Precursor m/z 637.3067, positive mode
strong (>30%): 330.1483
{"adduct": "[2M+Na]+", "formula": "C17H22FNO3", "instrument": "Bruker timsTOF Pro 2", "collision_energy": "20 eV", "ccs": "240.7"}
